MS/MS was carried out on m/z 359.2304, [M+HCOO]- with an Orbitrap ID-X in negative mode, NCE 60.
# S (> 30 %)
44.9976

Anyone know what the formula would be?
C15H30N4O3
Which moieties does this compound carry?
methoxy, urea, piperidine
Structure, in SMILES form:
CC(C)(C)NC(=O)N1CCC(CNC(=O)NCCOC)CC1
